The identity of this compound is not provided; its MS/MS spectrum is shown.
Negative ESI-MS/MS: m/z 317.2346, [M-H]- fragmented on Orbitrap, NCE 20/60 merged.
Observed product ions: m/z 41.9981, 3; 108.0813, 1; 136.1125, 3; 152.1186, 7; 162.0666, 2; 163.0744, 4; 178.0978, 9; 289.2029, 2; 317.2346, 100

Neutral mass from [M-H]-: 317.2346 + 1.0073 = 318.2419 Da.
5 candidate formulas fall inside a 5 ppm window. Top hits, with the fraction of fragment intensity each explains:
C18H30N4O -0.3 ppm, 100%
C15H31FN4O2 -3.9 ppm, 50%
C11H27FN10 +4.6 ppm, 34%
Formula C18H30N4O matches the most product ion signal (-0.3 ppm, 6 rings plus double bonds).
Peak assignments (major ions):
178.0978 C9H12N3O-, loss of C9H17N
163.0744 C8H9N3O-, loss of C10H20N
152.1186 C8H14N3-, loss of C10H15NO
136.1125 C9H14N-, loss of C9H15N3O
The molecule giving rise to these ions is C1CCC12CN(C(=O)Nc1cc(C(C)(C)C)nn1C)CCC2C (C18H30N4O).
